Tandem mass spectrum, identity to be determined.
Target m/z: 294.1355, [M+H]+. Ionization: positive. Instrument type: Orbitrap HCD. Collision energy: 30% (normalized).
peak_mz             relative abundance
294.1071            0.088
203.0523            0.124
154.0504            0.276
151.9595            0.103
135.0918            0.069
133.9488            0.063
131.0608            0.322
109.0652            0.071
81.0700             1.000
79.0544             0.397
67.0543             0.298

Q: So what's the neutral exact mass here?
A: 293.1277
Q: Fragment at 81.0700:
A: C6H9+
Q: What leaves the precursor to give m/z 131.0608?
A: C8H9N3O
Q: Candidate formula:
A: C16H15N5O
Q: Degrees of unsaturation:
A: 12
Q: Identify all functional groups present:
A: benzene ring
Q: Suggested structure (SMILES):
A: c1ccc(-c2n[nH]nc2-c2noc(C3CC4(CC4)C3)n2)cc1
